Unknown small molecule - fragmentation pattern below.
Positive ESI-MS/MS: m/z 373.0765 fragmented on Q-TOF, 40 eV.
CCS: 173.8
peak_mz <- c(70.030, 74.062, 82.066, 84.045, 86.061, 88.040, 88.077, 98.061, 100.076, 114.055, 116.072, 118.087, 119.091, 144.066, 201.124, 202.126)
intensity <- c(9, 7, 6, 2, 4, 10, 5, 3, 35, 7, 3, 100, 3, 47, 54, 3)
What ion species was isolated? [M+H]+. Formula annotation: C15H21BrN2O4. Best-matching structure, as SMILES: CC(CNC(=O)N1CCOC(CO)C1)Oc1ccccc1Br.
